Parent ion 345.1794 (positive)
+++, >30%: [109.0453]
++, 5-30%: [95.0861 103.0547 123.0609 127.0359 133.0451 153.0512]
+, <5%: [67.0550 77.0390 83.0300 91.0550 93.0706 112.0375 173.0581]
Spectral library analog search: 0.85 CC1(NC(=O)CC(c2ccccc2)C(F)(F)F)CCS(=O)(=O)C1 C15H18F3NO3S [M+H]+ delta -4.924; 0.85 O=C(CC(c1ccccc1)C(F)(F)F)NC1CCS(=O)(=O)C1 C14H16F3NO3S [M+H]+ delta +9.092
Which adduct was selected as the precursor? [M+H]+
Q: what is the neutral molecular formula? C17H23F3N2O2
Give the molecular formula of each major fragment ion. 153.0512 C9H7F2+, 133.0451 C9H6F+, 103.0547 C8H7+, 95.0861 C7H11+, 67.0550 C5H7+
Calculate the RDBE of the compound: 6
Elucidated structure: CC(NC(=O)NC1CCC(CO)CC1)(c1ccccc1)C(F)(F)F
Instrument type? Bruker timsTOF Pro 2
Collision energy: 60 eV
Collision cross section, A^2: 178.9
